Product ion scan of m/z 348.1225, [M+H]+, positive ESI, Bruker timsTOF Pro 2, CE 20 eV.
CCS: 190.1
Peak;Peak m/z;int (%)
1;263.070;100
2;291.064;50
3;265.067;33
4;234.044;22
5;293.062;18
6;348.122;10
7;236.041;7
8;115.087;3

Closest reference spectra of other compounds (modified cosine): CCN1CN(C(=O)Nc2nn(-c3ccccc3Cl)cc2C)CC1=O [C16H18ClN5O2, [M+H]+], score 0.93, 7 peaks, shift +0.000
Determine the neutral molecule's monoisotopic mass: 347.1149
Candidate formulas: C8H20Cl2FN9O (+0.1 ppm), C16H18ClN5O2 (+0.9 ppm), C21H17NO4 (-1.5 ppm), C14H22FN3O2S2 (+4.3 ppm); 75 CHNOPSFCl formulas within 10 ppm
Give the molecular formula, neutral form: C16H18ClN5O2
Determine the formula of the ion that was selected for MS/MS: C16H19ClN5O2+
Label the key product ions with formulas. 291.064 C13H12ClN4O2+, 263.070 C12H12ClN4O+, 234.044 C11H9ClN3O+, 115.087 C5H11N2O+
Tentative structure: CCN1CN(C(=O)Nc2cc(C)n(-c3cccc(Cl)c3)n2)CC1=O
Identified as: N-[1-(3-chlorophenyl)-5-methyl-1H-pyrazol-3-yl]-3-ethyl-4-oxoimidazolidine-1-carboxamide
